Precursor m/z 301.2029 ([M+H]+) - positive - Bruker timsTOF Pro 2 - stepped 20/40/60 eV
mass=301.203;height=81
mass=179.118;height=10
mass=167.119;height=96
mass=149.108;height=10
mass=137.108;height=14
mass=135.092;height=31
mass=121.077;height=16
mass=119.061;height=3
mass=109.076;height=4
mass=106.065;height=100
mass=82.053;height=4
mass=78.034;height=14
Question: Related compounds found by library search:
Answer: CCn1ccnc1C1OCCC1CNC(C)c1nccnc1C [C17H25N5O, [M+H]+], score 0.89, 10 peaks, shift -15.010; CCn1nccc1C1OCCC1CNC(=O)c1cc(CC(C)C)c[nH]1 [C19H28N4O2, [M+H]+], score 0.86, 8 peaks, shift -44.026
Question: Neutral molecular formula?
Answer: C17H24N4O
Question: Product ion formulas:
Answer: 167.119 C9H15N2O+; 137.108 C8H13N2+; 135.092 C8H11N2+; 121.077 C7H9N2+; 106.065 C7H8N+
Question: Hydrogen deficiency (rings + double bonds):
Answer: 8
Question: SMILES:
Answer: n1ccccc1C(C)NCC1CCOC1c1nccn1CC
